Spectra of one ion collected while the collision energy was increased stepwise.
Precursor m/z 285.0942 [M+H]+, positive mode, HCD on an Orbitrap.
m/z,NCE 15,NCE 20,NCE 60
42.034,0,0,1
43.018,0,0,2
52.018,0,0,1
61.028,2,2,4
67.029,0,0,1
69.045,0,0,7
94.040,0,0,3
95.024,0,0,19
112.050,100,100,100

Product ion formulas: 112.050 C4H6N3O+, 95.024 C4H3N2O+
So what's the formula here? C9H12N6O5
What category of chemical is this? Carbohydrates and carbohydrate conjugates
Annotation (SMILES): OC1C(O)C(n2ccc(N)nc2=O)OC1(CO)N=[N+]=[N-]
Which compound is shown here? 4'-Azidocytidine
